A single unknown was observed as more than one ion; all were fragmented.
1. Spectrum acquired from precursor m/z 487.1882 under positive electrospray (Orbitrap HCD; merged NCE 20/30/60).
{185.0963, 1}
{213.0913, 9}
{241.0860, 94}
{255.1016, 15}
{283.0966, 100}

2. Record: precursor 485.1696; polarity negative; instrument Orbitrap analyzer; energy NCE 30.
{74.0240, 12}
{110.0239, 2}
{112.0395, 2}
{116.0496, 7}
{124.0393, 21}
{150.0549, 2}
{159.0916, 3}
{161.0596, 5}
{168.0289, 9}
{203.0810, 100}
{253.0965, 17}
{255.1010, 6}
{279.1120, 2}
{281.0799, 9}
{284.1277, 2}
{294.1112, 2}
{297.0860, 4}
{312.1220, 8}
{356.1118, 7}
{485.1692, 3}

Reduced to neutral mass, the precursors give 486.1809 from 487.1882 as [M+H]+, 486.1769 from 485.1696 as [M-H]-.
Question: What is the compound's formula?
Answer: C28H26N2O6
Question: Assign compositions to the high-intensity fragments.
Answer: from the [M-H]- precursor, 356.1118 C19H18NO6-; 312.1220 C18H18NO4-; 203.0810 C11H11N2O2-; 124.0393 C6H6NO2-; 74.0240 C2H4NO2-
Question: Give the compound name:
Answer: EiM07-28450
Question: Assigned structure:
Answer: Cc1oc2cc3oc(=O)c(CCC(=O)NC(Cc4c[nH]c5ccccc45)C(=O)O)c(C)c3cc2c1C
